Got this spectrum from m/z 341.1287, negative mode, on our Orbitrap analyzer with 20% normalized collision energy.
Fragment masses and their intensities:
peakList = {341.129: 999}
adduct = [M-H]-
formula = C14H22N4O4S
